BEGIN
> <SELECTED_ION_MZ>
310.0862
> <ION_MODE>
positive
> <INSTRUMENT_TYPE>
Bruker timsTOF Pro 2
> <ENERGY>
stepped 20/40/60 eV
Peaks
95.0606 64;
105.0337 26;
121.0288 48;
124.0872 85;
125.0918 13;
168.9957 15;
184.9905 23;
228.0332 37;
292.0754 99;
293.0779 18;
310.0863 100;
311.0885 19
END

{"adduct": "[M+H]+", "formula": "C13H15N3O4S", "smiles": "c1nn(C)cc1CN(C)S(=O)(=O)c1cccc(C(=O)O)c1", "name": "3-{methyl[(1-methyl-1H-pyrazol-4-yl)methyl]sulfamoyl}benzoic acid"}
